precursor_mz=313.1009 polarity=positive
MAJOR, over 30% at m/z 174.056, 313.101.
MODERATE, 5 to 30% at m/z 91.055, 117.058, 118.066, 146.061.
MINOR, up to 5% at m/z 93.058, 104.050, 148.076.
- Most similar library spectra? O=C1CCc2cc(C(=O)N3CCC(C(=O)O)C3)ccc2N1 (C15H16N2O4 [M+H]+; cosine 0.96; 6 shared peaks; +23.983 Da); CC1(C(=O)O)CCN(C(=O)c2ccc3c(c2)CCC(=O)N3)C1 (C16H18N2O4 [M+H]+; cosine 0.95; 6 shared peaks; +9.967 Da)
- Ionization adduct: [M+H]+
- Formulas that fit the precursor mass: C13H19ClF2O4 (-1.2 ppm), C17H16N2O2S (+1.2 ppm), C11H18F2N2O4S (-6.1 ppm), C11H18ClF5O2 (+6.6 ppm); 57 CHNOPSFCl formulas within 10 ppm
- What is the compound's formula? C17H16N2O2S
- Determine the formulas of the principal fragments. 174.056 C10H8NO2+; 146.061 C9H8NO+; 118.066 C8H8N+; 117.058 C8H7N+; 104.050 C7H6N+; 91.055 C7H7+
- What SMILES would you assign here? CSc1cccc(NC(=O)c2ccc3c(c2)CCC(=O)N3)c1
- Which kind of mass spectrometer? Bruker timsTOF Pro 2
- Collision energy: 20/40/60 eV combined
- CCS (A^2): 180.5
